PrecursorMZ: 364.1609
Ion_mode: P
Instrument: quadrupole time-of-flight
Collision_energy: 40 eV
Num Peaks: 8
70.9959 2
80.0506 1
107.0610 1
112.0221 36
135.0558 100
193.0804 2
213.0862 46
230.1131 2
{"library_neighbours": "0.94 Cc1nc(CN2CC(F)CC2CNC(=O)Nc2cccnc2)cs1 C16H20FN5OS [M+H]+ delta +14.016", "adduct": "[M+H]+", "neutral_mass": "363.1529", "formula": "C17H22FN5OS", "fragments": "213.0862 C10H14FN2S+, 135.0558 C7H7N2O+, 112.0221 C5H6NS+", "smiles": "Cc1cncc(NC(=O)NCC2CC(F)CN2Cc2csc(C)n2)c1", "name": "3-{[(2S,4S)-4-fluoro-1-[(2-methyl-1,3-thiazol-4-yl)methyl]pyrrolidin-2-yl]methyl}-1-(5-methylpyridin-3-yl)urea"}
